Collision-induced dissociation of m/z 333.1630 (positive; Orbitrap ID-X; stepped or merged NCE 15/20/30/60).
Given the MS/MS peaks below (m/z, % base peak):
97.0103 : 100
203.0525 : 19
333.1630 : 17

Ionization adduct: [M+H]+. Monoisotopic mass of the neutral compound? 332.1558. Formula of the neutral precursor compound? C18H24N2O2S. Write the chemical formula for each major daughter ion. 203.0525 C12H11OS+; 97.0103 C5H5S+. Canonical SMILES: c1csc(COc2ccc(CNCCN3CCOCC3)cc2)c1.
